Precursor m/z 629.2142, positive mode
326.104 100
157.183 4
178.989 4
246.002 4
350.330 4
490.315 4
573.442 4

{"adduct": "[2M+Na]+", "formula": "C16H18ClN3O", "instrument": "Bruker timsTOF Pro 2", "collision_energy": "20 eV"}
